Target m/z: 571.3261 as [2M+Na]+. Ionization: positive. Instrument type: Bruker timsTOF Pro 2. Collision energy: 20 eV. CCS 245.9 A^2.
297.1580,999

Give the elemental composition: C16H22N2O2. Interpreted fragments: 297.1580 C16H22N2NaO2+.
